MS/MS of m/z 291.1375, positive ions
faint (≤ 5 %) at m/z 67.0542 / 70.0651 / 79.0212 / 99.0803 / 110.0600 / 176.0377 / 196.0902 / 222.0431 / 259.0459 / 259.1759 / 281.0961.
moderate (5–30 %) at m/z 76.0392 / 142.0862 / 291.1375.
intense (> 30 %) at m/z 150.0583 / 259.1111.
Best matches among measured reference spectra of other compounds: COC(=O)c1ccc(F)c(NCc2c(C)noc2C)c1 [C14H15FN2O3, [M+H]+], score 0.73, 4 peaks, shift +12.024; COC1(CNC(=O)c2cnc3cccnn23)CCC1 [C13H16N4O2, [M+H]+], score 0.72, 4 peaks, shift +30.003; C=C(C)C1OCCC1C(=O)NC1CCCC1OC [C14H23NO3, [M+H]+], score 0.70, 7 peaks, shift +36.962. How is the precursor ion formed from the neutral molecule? [M+H]+. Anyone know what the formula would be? C12H22N2O4S. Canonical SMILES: C1CC(CNC(=O)N2CCS(=O)(=O)CC2C)(OC)C1. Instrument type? Orbitrap ID-X. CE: 15% (normalized).
